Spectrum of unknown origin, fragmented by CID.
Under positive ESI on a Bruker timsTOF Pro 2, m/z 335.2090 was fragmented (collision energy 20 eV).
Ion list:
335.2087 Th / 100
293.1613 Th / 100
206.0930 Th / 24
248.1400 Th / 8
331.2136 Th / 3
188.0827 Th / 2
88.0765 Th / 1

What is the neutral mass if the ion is [M+H]+? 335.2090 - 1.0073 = 334.2017 Da.
Tolerance 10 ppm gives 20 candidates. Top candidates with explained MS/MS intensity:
C15H31N2O4P -1.3 ppm, 98%
C10H26N10OS +1.6 ppm, 97%
C16H31ClN2O3 -1.8 ppm, 98%
C17H26N4O3 +3.7 ppm, 98%
C12H27ClN8O +6.2 ppm, 97%
Coverage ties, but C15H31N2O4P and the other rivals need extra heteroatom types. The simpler C17H26N4O3 is right (+3.7 ppm; RDBE 7).
Going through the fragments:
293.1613 C14H21N4O3+, loss of propene (C3H6)
248.1400 C13H18N3O2+, loss of morpholine (C4H9NO)
206.0930 C10H12N3O2+, loss of C7H15NO
Possible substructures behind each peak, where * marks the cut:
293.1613 *Oc1nccnc1N1CC(C)C(C(=O)N2CCOCC2)C1
248.1400 *C(=O)C1CN(c2nccnc2OC(C)C)CC1C
206.0930 *Oc1nccnc1N1CC(C)C(C(*)=O)C1
Annotation: C(C)(C)Oc1nccnc1N1CC(C)C(C(=O)N2CCOCC2)C1, C17H26N4O3
